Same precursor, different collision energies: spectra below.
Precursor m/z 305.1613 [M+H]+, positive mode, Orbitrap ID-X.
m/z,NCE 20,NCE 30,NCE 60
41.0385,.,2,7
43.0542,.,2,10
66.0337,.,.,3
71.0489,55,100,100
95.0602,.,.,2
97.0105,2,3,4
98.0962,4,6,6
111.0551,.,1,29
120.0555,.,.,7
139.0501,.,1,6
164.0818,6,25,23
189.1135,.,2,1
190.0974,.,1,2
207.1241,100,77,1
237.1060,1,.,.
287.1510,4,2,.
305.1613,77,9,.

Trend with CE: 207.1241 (C10H15N4O+) dominant early, 71.0489 (C4H7O+) dominant late.
Fragment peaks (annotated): 207.1241 C10H15N4O+, 164.0818 C8H10N3O+, 111.0551 C5H7N2O+, 71.0489 C4H7O+. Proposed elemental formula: C15H20N4O3. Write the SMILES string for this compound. Cc1cncc(C(=O)N2CCN(C(=O)C3CCCO3)CC2)n1.
